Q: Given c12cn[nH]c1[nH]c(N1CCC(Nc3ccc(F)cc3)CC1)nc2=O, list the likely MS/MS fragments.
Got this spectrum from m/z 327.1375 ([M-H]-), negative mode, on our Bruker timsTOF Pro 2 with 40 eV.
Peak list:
large, above 30% of base peak at m/z 327.1366 [C16H16FN6O-] / 162.0423 [C6H4N5O-] / 150.0428 [C5H4N5O-] / 136.0567 [C8H7FN-] / 110.0409 [C6H5FN-].
medium, 5-30% at m/z 299.1304 / 216.0891 [C10H10N5O-] / 188.0582 [C8H6N5O-] / 176.0574 [C7H6N5O-] / 174.0428 [C7H4N5O-] / 164.0887 [C10H11FN-] / 163.0498 [C6H5N5O-] / 135.0320 [C5H3N4O-] / 134.0400 [C8H5FN-] / 133.0160 [C5HN4O-] / 106.0170.
small, below 5% at m/z 201.0572 / 178.0739 [C7H8N5O-] / 107.0609 / 107.0372.
Collision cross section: 187.4
